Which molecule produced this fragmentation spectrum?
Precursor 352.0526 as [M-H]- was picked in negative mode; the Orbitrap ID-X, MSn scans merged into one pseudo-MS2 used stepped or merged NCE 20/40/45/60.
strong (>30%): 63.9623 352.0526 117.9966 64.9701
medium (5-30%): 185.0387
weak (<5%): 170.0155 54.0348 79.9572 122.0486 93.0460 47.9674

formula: C15H16ClN3O3S
smiles: Cc1ccc(Cl)cc1NC(=O)c1c2c(nn1C)CCS(=O)(=O)C2
